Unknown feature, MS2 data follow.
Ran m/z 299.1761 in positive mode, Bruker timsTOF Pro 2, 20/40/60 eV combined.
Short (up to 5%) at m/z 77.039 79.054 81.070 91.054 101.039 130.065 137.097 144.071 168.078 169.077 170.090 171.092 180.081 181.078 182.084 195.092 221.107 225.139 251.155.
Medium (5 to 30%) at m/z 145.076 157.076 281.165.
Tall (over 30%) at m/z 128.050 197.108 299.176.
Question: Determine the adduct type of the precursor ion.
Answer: [M+H]+
Question: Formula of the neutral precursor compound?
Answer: C18H22N2O2
Question: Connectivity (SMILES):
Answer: OC1CCOCC1C1CCCN1c1ccc2ccccc2n1
